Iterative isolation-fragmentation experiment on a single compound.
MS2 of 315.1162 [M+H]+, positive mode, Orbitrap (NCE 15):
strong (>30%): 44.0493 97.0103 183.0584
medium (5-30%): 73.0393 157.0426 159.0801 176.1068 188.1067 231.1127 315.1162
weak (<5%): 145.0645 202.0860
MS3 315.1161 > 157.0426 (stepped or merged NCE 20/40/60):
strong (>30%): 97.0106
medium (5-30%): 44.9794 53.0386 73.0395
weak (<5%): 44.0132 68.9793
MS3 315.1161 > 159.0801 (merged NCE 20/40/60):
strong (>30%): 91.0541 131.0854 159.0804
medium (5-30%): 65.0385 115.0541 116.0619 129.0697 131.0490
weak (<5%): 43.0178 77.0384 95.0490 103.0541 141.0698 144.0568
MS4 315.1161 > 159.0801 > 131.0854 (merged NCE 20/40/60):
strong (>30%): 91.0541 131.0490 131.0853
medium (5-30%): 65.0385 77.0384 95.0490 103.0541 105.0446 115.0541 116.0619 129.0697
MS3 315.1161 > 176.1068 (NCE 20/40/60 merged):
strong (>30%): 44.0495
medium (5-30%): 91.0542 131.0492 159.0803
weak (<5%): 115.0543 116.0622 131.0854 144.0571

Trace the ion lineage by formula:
C17H19N2O2S+ -(C11H10O)-> C6H9N2OS+
C17H19N2O2S+ -(C6H8N2OS)-> C11H11O+ -(CO)-> C10H11+
C17H19N2O2S+ -(C6H5NOS)-> C11H14NO+
Q: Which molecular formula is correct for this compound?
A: C17H18N2O2S
Q: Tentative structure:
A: CC(Cc1cc2ccccc2o1)NC(=O)NCc1cccs1
